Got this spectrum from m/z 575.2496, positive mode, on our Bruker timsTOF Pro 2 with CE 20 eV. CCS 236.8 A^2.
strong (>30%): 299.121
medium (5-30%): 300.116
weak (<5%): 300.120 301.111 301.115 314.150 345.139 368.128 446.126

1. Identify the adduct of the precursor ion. [2M+Na]+
2. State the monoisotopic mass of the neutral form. 276.1296
3. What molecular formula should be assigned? C15H20N2OS
